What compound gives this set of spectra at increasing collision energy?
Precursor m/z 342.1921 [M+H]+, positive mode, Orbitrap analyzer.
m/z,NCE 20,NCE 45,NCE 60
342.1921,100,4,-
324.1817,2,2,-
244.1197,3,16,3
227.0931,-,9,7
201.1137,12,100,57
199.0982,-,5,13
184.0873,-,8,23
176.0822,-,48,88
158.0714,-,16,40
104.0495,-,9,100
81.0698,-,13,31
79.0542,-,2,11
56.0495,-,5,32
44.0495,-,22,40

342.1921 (C18H24N5O2+) dominates at low energy and 104.0495 (C7H6N+) at high energy.
1. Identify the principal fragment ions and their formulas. 244.1197 C12H14N5O+; 201.1137 C11H13N4+; 199.0982 C11H11N4+; 184.0873 C11H10N3+; 158.0714 C9H8N3+; 104.0495 C7H6N+; 81.0698 C6H9+; 79.0542 C6H7+
2. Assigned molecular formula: C18H23N5O2
3. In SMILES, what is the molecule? O=C(NC1CCC(O)CC1)N1CCn2c(nnc2-c2ccccc2)C1
